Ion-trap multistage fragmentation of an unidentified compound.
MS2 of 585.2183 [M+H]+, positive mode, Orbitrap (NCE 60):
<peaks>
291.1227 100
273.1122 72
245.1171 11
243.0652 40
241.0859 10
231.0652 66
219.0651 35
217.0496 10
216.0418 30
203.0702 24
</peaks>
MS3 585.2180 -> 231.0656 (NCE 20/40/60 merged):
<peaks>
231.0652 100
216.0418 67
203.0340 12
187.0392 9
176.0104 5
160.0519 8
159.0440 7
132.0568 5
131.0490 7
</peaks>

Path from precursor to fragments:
C27H37O14+ -(C14H26O10)-> C13H11O4+
What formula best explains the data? C27H36O14
Inferred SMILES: COc1c2c(cc3oc(C)cc(=O)c13)OC(C(C)(C)OC1OC(COC3OCC(O)(CO)C3O)C(O)C(O)C1O)C2
